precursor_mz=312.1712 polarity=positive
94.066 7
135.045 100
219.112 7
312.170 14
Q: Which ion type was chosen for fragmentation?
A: [M+H]+
Q: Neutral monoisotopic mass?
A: 311.1634
Q: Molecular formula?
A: C18H21N3O2
Q: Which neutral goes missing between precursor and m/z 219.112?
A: C6H7N
Q: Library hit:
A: 1-(2-methoxybenzoyl)-4-[(pyridin-3-yl)methyl]piperazine
Q: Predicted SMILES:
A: n1cccc(CN2CCN(C(=O)c3ccccc3OC)CC2)c1
Q: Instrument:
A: Bruker timsTOF Pro 2
Q: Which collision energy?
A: 20 eV
Q: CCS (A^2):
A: 172.9
